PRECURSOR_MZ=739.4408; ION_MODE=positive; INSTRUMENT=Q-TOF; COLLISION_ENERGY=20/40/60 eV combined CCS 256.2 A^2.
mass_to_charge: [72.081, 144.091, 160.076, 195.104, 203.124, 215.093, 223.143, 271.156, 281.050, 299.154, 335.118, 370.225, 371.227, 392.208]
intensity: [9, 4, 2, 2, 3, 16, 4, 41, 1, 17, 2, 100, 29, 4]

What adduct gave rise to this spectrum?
[2M+H]+
Neutral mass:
369.2165
Formula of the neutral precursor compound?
C20H27N5O2
What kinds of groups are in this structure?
amide; benzene ring; pyrrolidine
Structural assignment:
CC(C)(C)n1cc(C(=O)NC(Cc2ccccc2)C(=O)N2CCCC2)nn1
